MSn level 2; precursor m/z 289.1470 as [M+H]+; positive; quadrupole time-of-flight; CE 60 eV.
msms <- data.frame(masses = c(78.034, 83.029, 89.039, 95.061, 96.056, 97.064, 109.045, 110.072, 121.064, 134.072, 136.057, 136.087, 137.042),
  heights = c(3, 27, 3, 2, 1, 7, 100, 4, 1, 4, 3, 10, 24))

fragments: 137.042 C8H6FO+; 136.087 C7H10N3+; 109.045 C7H6F+
formula: C15H17FN4O
smiles: Cc1ccc(C(=O)NC2CCc3nnc(C)n3C2)cc1F
